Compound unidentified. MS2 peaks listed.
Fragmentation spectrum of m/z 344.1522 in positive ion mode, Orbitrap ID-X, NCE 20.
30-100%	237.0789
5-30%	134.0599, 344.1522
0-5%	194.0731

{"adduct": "[M+H]+", "formula": "C19H22ClN3O", "smiles": "c1cc(N2CCN(C(=O)N(C)c3ccccc3)CC2)cc(Cl)c1C"}
